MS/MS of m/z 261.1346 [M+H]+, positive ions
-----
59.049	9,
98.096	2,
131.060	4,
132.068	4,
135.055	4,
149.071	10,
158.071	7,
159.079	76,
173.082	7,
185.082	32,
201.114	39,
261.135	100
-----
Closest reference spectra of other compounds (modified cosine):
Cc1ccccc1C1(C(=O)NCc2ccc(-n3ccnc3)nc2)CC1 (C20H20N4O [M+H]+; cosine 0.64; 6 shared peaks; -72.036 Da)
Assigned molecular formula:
C13H16N4O2
Note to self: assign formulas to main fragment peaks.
201.114 C11H13N4+, 185.082 C10H9N4+, 159.079 C9H9N3+
Resolved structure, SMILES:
COC(C)C(=O)NCc1ccnc(-n2ccnc2)c1
MS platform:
Orbitrap ID-X
Which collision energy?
NCE 20/45/60 merged
